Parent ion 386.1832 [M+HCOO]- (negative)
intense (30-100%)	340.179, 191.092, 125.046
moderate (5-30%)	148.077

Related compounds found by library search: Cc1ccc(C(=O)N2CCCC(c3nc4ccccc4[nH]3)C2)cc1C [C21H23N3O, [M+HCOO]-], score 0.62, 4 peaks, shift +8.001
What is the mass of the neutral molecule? 341.1852
Which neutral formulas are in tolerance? C18H23N5O2 (-0.5 ppm), C13H23F4N5O (+3.3 ppm), C15H24FN5O3 (-3.9 ppm), C14H31NO6S (-6.5 ppm), C13H29FN3O4P (-8.7 ppm); 29 CHNOPSFCl formulas within 10 ppm
Determine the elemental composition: C18H23N5O2
Any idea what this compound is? 5-amino-1-[1-(2-ethylbenzoyl)piperidin-4-yl]-1H-imidazole-4-carboxamide
SMILES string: C(=O)(c1ccccc1CC)N1CCC(n2cnc(C(N)=O)c2N)CC1
MS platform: Bruker timsTOF Pro 2
Collision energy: 20 eV
CCS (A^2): 197.4
